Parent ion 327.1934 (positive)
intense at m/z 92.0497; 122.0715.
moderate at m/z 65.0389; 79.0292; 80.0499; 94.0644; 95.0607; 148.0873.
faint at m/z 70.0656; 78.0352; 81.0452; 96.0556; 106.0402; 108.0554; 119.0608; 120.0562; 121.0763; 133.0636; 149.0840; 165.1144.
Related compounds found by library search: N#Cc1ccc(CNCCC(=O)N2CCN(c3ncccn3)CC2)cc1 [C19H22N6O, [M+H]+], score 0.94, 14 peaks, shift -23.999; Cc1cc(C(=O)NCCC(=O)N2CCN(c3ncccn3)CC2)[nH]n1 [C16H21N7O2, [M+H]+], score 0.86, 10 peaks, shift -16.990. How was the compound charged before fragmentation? [M+H]+. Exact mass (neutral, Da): 326.1855. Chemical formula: C17H22N6O. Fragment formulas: 148.0873 C8H10N3+, 122.0715 C6H8N3+, 95.0607 C5H7N2+, 92.0497 C6H6N+, 80.0499 C5H6N+. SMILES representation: O=C(CCNCc1cccnc1)N1CCN(c2ncccn2)CC1. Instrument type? Bruker timsTOF Pro 2. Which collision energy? 60 eV. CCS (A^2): 183.6.
